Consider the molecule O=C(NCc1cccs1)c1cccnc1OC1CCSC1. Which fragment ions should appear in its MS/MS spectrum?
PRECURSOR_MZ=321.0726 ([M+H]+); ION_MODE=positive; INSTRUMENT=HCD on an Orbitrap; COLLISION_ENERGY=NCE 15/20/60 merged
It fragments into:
m/z 249.9866 : 50, 237.0693 : 44, 235.0537 : 36, 183.0294 : 90, 182.9451 : 63, 151.0499 : 67, 97.0104 : 999, 87.0261 : 469, 85.0109 : 37, 53.0388 : 27, 44.9795 : 83
